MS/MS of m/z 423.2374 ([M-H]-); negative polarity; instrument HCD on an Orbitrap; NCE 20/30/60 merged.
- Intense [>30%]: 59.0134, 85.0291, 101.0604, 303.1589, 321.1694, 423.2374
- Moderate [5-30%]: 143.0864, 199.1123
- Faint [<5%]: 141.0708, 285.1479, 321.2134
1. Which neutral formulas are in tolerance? C20H28N10O (-0.2 ppm), C18H37ClN4O5 (-1.3 ppm), C23H36O7 (-3.4 ppm), C19H40N2O4S2 (+4.1 ppm); 33 CHNOPSFCl formulas within 5 ppm
2. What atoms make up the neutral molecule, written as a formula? C23H36O7
3. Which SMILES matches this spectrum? CCC(C)C(=O)OC1CC(O)C=C2C=CC(C)C(CCC(O)CC(O)CC(=O)O)C21
4. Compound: pravastatin
5. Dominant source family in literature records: Trichocomaceae
